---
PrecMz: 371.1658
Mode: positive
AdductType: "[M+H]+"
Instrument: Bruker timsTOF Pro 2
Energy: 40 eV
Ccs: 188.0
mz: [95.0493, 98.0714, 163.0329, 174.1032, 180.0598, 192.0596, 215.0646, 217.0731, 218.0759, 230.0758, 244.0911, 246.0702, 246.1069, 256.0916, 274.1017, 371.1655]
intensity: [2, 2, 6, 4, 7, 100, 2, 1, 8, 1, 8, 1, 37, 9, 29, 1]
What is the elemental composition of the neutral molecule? C18H22N6OS. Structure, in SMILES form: Cc1sc2ncnc(N3CCC(C(=O)Nc4ccn(C)n4)CC3)c2c1C.
